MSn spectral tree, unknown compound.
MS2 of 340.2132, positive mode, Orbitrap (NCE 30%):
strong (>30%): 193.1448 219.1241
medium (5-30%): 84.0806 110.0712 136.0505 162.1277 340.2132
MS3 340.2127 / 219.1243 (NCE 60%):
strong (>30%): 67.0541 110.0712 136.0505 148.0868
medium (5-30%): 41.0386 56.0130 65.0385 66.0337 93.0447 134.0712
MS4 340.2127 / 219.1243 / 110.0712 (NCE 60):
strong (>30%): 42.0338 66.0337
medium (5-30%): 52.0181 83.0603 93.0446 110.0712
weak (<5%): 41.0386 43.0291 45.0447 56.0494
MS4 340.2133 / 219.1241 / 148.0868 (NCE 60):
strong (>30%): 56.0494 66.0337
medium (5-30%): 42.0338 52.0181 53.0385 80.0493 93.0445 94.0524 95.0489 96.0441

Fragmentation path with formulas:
C19H26N5O+, minus C8H11N gives C11H15N4O+, minus C6H7NO gives C5H8N3+
C19H26N5O+, minus C8H11N gives C11H15N4O+, minus C3H5NO gives C8H10N3+
Question: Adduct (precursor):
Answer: [M+H]+
Question: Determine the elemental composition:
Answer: C19H25N5O
Question: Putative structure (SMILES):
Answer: Cc1cc(NC2CCN(C(=O)Nc3ccc(C)c(C)c3)CC2)ncn1
